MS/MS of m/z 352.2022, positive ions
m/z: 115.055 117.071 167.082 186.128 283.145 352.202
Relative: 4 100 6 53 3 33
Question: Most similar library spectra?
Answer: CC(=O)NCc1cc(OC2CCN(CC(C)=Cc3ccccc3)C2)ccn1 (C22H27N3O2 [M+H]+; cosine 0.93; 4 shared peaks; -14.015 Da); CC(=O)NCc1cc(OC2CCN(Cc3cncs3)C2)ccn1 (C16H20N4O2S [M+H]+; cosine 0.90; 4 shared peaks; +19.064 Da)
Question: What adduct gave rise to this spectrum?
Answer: [M+H]+
Question: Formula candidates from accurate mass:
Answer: C21H25N3O2 (+0.7 ppm), C13H26F5N3O2 (+1.2 ppm), C15H30ClN3O4 (+6.9 ppm); 31 CHNOPSFCl formulas within 10 ppm
Question: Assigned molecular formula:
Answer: C21H25N3O2
Question: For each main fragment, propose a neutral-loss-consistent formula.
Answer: 186.128 C13H16N+; 167.082 C8H11N2O2+; 117.071 C9H9+; 115.055 C9H7+
Question: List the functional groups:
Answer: amide; tertiary amine; benzene ring; pyridine; pyrrolidine
Question: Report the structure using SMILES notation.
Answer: O(c1ccnc(CNC(C)=O)c1)C1CCN(CC=Cc2ccccc2)C1
Question: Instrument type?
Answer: Bruker timsTOF Pro 2
Question: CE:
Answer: 20 eV
Question: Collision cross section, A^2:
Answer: 185.6
